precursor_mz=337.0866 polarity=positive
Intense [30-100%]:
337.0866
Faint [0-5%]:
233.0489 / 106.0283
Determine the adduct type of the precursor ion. [M+H]+. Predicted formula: C16H12N6OS. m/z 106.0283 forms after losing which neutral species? C10H9N5S. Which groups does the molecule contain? amide; benzene ring; pyridine. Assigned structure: Cc1nnc2sc(-c3cccc(NC(=O)c4cccnc4)c3)nn12. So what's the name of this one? N-[3-(3-methyl[1,2,4]triazolo[3,4-b][1,3,4]thiadiazol-6-yl)phenyl]nicotinamide. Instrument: Orbitrap ID-X. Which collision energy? NCE 20%.
